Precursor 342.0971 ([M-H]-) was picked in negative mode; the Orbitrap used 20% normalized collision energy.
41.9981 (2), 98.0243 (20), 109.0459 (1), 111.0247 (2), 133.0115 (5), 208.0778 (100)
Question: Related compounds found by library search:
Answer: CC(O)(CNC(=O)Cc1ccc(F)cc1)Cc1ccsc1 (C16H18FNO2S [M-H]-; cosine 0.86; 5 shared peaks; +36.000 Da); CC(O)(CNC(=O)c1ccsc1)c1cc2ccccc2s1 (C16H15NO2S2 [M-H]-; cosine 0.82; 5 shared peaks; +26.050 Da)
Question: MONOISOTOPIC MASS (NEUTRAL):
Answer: 343.1042
Question: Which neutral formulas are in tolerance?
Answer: C19H18FNO2S (+0.4 ppm), C14H21F4NS2 (-2.3 ppm), C13H24Cl2FN3S (-2.4 ppm), C7H18F4N5O4P (+3.3 ppm); 39 CHNOPSFCl formulas within 5 ppm
Question: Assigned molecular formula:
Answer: C19H18FNO2S
Question: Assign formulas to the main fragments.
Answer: 208.0778 C11H11FNO2-; 133.0115 C8H5S-; 98.0243 C4H4NO2-
Question: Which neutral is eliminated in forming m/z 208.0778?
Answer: C8H6S
Question: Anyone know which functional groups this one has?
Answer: amide, alcohol, benzene ring, thiophene, aryl fluoride
Question: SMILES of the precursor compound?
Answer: CC(O)(CNC(=O)Cc1ccc(F)cc1)c1cc2ccccc2s1
